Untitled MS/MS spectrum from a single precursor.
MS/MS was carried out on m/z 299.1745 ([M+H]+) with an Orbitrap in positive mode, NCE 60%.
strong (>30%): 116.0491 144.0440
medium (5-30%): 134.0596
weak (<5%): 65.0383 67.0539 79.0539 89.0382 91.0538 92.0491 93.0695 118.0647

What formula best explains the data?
C18H22N2O2
In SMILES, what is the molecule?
O=C(NCC1CCOC2(CCC2)C1)c1cc2ccccn2c1
